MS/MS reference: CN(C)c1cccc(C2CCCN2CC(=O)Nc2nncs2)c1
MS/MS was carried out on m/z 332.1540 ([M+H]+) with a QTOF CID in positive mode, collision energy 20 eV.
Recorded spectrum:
{"data": [[134.0972, 3], [174.1284, 18], [186.1287, 8], [203.1548, 100], [231.1499, 7], [332.1540, 94]]}
CCS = 179.4
